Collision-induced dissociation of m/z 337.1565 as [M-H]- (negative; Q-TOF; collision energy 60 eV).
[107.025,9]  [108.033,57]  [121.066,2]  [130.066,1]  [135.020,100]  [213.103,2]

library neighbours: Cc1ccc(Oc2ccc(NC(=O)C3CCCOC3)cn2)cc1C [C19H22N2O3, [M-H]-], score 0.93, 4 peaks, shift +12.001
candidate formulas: C20H22N2O3 (+2.2 ppm), C12H23F5N2O3 (+2.6 ppm), C17H26ClF3O (+4.0 ppm), C15H23ClN6O (+4.7 ppm); 45 CHNOPSFCl formulas within 10 ppm
formula: C20H22N2O3
precursor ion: C20H21N2O3-
smiles: Cc1cccc(Oc2ccc(NC(=O)C3CC4CCC3O4)cn2)c1C
